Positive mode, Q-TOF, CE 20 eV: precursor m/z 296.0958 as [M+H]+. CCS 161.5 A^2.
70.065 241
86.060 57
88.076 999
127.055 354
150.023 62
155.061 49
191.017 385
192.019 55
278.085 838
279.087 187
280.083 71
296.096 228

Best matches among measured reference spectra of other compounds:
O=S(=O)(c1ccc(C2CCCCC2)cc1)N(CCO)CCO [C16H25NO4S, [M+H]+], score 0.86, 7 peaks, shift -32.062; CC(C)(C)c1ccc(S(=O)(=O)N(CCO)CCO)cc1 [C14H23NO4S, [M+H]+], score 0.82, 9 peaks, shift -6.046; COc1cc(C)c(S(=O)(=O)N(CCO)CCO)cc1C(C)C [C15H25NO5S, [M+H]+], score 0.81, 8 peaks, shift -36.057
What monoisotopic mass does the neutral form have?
295.0878
Composition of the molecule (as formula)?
C14H17NO4S
Can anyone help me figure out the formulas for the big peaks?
278.085 C14H16NO3S+; 191.017 C10H7O2S+; 127.055 C10H7+; 88.076 C4H10NO+; 70.065 C4H8N+
Translate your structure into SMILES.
O=S(=O)(c1ccc2ccccc2c1)N(CCO)CCO
Proper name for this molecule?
N,N-bis(2-hydroxyethyl)naphthalene-2-sulfonamide
